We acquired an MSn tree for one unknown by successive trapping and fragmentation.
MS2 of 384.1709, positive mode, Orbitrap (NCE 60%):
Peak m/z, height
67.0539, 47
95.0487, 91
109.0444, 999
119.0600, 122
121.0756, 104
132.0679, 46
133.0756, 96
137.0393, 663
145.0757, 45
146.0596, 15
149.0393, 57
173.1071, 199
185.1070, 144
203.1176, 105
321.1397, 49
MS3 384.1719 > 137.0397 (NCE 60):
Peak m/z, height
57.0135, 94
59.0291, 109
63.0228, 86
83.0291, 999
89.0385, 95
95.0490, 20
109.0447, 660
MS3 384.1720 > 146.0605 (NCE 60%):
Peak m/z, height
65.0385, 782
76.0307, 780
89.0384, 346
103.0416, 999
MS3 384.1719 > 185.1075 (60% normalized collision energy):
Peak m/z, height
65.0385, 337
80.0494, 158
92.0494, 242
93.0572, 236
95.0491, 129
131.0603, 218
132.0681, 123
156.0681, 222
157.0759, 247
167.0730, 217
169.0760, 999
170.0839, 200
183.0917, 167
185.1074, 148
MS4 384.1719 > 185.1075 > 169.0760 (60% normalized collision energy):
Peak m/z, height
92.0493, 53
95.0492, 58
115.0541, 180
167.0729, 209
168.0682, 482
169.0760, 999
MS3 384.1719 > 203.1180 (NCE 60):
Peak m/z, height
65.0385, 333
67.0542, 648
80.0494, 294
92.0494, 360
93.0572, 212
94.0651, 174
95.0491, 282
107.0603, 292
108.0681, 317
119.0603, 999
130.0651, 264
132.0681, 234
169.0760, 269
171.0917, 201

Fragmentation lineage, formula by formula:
C21H23FN3O3+ -(C13H17N3O2)-> C8H6FO+
C21H23FN3O3+ -(C12H15FN2O2)-> C9H8NO+
C21H23FN3O3+ -(C9H10FNO3)-> C12H13N2+ -(CH4)-> C11H9N2+
C21H23FN3O3+ -(C9H8FNO2)-> C12H15N2O+
Note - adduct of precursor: [M+H]+
So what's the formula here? C21H22FN3O3
Elucidated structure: NC(=O)C1CCN(c2ccccc2NC(=O)C2Cc3cc(F)ccc3O2)CC1
